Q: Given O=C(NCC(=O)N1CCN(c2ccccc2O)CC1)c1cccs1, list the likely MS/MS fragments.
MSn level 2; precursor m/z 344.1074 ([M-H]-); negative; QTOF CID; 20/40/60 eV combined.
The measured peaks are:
mz <- c(82.9958, 99.0203, 107.0383, 108.0451, 118.0290, 134.0612, 165.9976, 177.1034, 183.0222, 260.1039, 344.1076)
intensity <- c(7, 67, 6, 10, 3, 18, 34, 32, 4, 23, 100)
